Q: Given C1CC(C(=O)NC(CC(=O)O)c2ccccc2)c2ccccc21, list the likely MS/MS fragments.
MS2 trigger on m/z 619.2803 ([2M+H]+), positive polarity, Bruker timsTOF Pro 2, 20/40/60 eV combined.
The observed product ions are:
106.0665 (7), 117.0715 (21), 149.0612 (8), 162.0917 (27), 166.0862 (5), 250.1225 (11), 310.1434 (100)
CCS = 244.3
